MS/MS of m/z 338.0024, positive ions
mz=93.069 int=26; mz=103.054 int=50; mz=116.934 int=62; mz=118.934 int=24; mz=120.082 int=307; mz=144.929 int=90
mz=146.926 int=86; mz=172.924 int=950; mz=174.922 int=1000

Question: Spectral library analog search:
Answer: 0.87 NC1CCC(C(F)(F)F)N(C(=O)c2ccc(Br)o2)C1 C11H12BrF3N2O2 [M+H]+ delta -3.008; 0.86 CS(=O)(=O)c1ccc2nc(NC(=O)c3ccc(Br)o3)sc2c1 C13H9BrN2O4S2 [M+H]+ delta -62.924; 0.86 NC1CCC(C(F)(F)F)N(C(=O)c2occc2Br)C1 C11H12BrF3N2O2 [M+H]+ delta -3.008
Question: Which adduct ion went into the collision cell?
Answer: [M+H]+
Question: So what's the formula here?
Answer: C14H12BrNO4
Question: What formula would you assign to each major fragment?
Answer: 172.924 C5H2BrO2+; 144.929 C4H2BrO+; 120.082 C8H10N+
Question: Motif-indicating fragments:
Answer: 120.082 = phenylalanine immonium
Question: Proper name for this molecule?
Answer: (2S)-2-[(5-bromofuran-3-yl)formamido]-3-phenylpropanoic acid
Question: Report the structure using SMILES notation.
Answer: c1ccccc1CC(NC(=O)c1coc(Br)c1)C(=O)O
Question: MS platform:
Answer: Bruker timsTOF Pro 2
Question: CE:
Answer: 40 eV
Question: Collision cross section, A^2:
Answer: 162.7
